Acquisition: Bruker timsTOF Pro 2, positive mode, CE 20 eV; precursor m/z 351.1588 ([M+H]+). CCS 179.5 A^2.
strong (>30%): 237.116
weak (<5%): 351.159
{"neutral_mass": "350.1510", "formula": "C17H23ClN4O2", "smiles": "COCc1noc(C(C)N2CCN(Cc3ccc(Cl)cc3)CC2)n1"}
